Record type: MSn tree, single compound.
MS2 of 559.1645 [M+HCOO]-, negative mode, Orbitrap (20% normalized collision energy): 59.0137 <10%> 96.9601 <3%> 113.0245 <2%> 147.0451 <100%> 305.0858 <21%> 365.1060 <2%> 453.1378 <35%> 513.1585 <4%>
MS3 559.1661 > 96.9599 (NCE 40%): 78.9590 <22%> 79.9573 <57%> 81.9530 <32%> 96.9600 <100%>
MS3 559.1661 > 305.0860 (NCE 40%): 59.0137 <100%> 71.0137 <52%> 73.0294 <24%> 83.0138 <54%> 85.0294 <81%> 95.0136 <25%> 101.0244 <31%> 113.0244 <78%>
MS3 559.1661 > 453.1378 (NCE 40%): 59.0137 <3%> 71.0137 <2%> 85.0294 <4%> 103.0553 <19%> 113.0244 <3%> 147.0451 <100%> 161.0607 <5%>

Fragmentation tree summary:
C24H31O15- -(C12H14O6)-> C12H17O9-
C24H31O15- -(C3H6O4)-> C21H25O11-
Candidate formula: C23H30O13. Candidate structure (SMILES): CC(=O)OC1C(CO)OC(CO)(OC2OC(COC(=O)C=Cc3ccccc3)C(O)C(O)C2O)C1O.
